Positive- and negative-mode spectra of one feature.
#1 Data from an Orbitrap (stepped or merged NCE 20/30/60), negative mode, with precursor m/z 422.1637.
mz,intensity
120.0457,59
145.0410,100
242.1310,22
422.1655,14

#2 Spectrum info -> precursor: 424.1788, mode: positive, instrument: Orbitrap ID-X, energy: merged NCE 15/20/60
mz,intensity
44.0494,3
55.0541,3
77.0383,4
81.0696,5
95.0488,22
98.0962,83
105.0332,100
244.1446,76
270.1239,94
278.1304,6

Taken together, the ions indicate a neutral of 423.1710 from 422.1637 as [M-H]-; 423.1715 from 424.1788 as [M+H]+.
1. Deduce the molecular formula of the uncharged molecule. C22H22FN5O3
2. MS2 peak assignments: from the [M+H]+ precursor, 270.1239 C15H16N3O2+; 244.1446 C14H18N3O+; 105.0332 C7H5O+; 98.0962 C6H12N+; 95.0488 C6H7O+
3. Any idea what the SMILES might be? NC(=O)c1cc(NC(=O)N2CCCCCC2c2noc(-c3ccccc3)n2)ccc1F
